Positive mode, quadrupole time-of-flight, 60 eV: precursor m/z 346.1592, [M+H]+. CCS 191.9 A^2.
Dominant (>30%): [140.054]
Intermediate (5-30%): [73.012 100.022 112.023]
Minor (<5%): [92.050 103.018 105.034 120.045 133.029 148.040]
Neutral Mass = 345.1511
Precursor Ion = C18H24N3O2S+
Fragments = 148.040 C8H6NO2+; 140.054 C7H10NS+; 100.022 C4H6NS+
Diagnostic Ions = 105.034 = benzoyl
Formula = C18H23N3O2S
Rdbe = 9
Groups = amide, benzene ring, thiazole
Smiles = CCN(C)C(=O)c1cccc(C(=O)NC(C)(C)c2ncc(C)s2)c1
Name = N1-ethyl-N1-methyl-N3-[2-(5-methyl-1,3-thiazol-2-yl)propan-2-yl]benzene-1,3-dicarboxamide
